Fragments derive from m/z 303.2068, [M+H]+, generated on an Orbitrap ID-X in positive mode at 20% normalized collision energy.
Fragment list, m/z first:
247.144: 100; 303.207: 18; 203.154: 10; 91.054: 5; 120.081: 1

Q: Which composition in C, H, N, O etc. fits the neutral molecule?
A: C18H26N2O2
Q: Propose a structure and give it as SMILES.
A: c1cccc(CN2CC3(CCN(C(=O)OC(C)(C)C)C3)C2)c1
